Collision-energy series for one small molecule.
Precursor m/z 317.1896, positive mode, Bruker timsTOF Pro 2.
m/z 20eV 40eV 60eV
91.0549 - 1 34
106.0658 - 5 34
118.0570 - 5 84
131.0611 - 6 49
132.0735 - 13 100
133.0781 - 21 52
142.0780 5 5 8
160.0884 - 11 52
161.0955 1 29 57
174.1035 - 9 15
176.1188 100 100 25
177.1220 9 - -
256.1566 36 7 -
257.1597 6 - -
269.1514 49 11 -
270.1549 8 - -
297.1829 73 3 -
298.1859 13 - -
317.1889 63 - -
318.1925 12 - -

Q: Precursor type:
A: [M+H]+
Q: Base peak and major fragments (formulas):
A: 297.1829 C16H21N6+; 269.1514 C14H17N6+; 256.1566 C14H18N5+; 176.1188 C10H14N3+; 174.1035 C10H12N3+; 160.0884 C9H10N3+; 133.0781 C8H9N2+; 131.0611 C8H7N2+
Q: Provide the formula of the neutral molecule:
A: C16H21FN6
Q: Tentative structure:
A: N(C)(C)c1ccc(C2CCCN2c2nc(C)nc(C)c2F)nn1
